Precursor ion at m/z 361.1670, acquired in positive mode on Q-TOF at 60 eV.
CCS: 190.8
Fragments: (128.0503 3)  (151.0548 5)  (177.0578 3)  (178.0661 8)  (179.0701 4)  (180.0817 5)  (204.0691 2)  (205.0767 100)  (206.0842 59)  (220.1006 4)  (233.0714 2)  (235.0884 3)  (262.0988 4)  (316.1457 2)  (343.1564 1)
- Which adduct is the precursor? [M+H]+
- What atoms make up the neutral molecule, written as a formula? C21H20N4O2
- Structural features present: amide; benzene ring; pyridine; piperidine
- Any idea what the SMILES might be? NC(=O)C1CCN(C(=O)c2cc(-c3ccncc3)nc3ccccc23)CC1
